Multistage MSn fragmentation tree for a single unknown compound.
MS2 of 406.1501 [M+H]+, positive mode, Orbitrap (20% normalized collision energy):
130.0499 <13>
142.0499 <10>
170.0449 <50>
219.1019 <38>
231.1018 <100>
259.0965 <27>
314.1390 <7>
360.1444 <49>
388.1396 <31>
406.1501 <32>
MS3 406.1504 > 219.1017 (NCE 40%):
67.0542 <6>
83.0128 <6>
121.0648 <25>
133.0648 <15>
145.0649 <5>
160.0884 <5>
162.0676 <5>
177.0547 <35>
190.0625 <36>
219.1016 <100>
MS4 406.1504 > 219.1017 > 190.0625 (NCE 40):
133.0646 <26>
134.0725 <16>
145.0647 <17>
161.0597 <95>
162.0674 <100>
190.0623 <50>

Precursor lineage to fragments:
C20H24NO8+ -(C7H9NO5)-> C13H15O3+ -(C2H5)-> C11H10O3+
Q: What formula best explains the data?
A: C20H23NO8
Q: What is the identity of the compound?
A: EiM07-16914
Q: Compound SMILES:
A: C(CCC(=O)O)(NC(=O)COc1ccc2c(CCC)cc(=O)oc2c1C)C(=O)O
